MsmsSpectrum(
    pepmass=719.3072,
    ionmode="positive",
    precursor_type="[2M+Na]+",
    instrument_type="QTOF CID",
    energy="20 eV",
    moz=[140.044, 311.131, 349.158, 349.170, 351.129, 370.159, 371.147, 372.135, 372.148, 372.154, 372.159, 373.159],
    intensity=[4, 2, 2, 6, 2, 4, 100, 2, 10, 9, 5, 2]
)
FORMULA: C20H20N4O2
GROUPS: amide; benzene ring; pyrazole
SMILES: CNC(=O)c1cccc(CCNC(=O)c2c[nH]nc2-c2ccccc2)c1
